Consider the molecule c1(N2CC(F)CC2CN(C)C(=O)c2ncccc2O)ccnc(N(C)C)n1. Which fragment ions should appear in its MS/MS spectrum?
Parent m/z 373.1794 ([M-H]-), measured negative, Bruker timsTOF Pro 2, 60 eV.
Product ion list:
mz,intensity,formula
92.025,6,C4H2N3-
94.030,89,C5H4NO-
94.041,18,C4H4N3-
107.034,2,
107.038,5,
135.056,2,C7H7N2O-
137.083,100,C6H9N4-
147.051,2,
151.051,19,C7H7N2O2-
163.053,2,C8H7N2O2-
163.100,3,
